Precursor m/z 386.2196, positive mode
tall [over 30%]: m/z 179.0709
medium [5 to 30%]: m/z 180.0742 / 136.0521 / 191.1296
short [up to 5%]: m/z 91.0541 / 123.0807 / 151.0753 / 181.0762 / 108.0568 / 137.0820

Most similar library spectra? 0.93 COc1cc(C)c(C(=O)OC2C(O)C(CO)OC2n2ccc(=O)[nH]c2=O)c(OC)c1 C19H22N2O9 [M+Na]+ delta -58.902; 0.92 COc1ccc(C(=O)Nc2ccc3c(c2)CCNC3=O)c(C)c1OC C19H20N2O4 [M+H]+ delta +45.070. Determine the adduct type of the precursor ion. [M+H]+. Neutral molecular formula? C20H27N5O3. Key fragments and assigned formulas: 191.1296 C10H15N4+; 179.0709 C10H11O3+. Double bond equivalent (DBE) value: 10. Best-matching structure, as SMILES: c1(N2CCCC2CNC(=O)c2ccc(OC)c(OC)c2C)cc(NC)ncn1. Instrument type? Bruker timsTOF Pro 2. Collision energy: 40 eV. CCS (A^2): 199.8.
